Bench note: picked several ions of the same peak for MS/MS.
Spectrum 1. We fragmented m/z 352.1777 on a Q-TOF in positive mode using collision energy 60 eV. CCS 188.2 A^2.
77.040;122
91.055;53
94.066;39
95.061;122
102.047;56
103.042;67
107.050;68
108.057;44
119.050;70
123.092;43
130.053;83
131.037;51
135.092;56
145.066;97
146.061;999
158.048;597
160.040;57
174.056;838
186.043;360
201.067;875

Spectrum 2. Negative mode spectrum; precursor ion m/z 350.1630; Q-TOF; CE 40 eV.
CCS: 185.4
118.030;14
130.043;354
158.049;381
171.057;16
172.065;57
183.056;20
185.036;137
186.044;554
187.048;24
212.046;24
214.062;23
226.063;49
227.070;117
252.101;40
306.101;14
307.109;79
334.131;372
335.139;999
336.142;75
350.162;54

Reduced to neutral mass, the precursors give 351.1704 from 352.1777 as [M+H]+; 351.1703 from 350.1630 as [M-H]-.
Question: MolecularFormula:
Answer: C19H21N5O2
Question: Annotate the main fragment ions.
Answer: from the [M+H]+ precursor, 201.067 C11H9N2O2+; 130.053 C8H6N2+; 107.050 C7H7O+; 95.061 C5H7N2+; 77.040 C6H5+
Question: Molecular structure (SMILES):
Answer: COc1ccc(-c2n[nH]cc2C(=O)N2CCC(c3cnn(C)c3)C2)cc1
